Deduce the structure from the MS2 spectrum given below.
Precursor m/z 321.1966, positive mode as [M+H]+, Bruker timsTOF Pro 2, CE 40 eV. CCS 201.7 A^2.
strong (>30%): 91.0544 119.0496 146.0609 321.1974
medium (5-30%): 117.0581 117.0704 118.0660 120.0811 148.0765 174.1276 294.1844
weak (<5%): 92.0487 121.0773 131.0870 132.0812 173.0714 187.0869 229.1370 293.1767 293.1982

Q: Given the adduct [M+H]+, what is the neutral mass? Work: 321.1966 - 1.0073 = 320.1893 Da.
How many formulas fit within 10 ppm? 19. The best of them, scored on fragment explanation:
C13H26ClFN6 +0.5 ppm, 63%
C21H24N2O +1.4 ppm, 99%
C18H25FN2O2 -2.1 ppm, 99%
C14H21FN8 +6.3 ppm, 99%
C18H28N2OS -9.1 ppm, 93%
No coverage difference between C21H24N2O and C14H21FN8 was observed; formula = C21H24N2O (+1.4 ppm, RDBE 11).
Going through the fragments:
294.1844 C20H24NO+, loss of hydrogen cyanide (CHN)
174.1276 C12H16N+, loss of C9H9NO
148.0765 C9H10NO+, loss of C12H15N
146.0609 C9H8NO+, loss of C12H17N
120.0811 C8H10N+, loss of C13H15NO
119.0496 C8H7O+, loss of C13H18N2
118.0660 C8H8N+, loss of C13H17NO
117.0704 C9H9+, loss of C12H16N2O
91.0544 C7H7+, loss of C14H18N2O; benzyl/tropylium
The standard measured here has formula C21H24N2O and structure O=C(c1ccc2c(c1)CNC2)N1CCC(Cc2ccccc2)CC1.
